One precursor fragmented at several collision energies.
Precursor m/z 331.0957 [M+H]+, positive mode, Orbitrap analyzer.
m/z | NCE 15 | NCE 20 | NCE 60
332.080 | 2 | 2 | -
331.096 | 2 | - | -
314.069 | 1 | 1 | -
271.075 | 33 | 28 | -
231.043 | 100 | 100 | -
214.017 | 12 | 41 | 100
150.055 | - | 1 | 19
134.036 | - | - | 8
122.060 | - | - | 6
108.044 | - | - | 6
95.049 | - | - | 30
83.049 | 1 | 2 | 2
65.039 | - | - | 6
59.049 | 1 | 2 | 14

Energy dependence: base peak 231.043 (C8H11N2O4S+) at low CE -> 214.017 (C8H8NO4S+) at high CE.
Assigned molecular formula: C13H18N2O6S. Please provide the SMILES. COc1ccc(S(=O)(=O)NC(C)(C)CC(=O)O)cc1C(N)=O. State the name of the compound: 3-(3-carbamoyl-4-methoxybenzenesulfonamido)-3-methylbutanoic acid.
